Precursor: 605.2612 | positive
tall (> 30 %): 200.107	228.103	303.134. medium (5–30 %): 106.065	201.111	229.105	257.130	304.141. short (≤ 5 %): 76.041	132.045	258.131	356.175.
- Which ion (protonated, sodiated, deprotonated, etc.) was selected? [2M+H]+
- So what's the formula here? C16H18N2O4
- Write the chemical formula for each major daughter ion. 303.134 C16H19N2O4+; 228.103 C14H14NO2+; 200.107 C13H14NO+
- 2D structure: O=C(O)CNC(=O)Cc1ccc(NC(=O)C2CC=CC2)cc1
- Instrument: Bruker timsTOF Pro 2
- Energy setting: 40 eV
- Collision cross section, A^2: 243.7
